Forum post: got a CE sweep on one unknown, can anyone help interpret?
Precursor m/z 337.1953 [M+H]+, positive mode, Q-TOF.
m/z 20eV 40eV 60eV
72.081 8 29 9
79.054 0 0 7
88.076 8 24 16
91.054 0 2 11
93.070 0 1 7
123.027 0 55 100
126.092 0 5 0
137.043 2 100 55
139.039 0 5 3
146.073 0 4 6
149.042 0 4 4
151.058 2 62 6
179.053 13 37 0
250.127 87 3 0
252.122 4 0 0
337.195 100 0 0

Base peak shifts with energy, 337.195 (C18H29N2O2S+) first, then 123.027 (C7H7S+) at the top of the ramp.
FRAGMENTS: 250.127 C14H20NOS+; 179.053 C10H11OS+; 151.058 C9H11S+; 137.043 C8H9S+; 123.027 C7H7S+; 91.054 C7H7+; 88.076 C4H10NO+; 72.081 C4H10N+
FORMULA: C18H28N2O2S
SMILES: Cc1ccc(SCCC(=O)NCC(C)(C)N2CCOCC2)cc1
NAME: N-[2-methyl-2-(morpholin-4-yl)propyl]-3-[(4-methylphenyl)sulfanyl]propanamide
